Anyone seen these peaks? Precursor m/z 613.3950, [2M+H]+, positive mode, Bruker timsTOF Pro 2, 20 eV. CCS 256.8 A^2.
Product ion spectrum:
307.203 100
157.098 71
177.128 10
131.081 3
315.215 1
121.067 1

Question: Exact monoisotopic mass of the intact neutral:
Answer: 306.1943
Question: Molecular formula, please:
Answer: C17H26N2O3
Question: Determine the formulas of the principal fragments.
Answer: 307.203 C17H27N2O3+; 177.128 C12H17O+; 157.098 C7H13N2O2+
Question: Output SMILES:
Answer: O(CC(C)C)c1ccc(C(C)NC(=O)N2CCCCO2)cc1
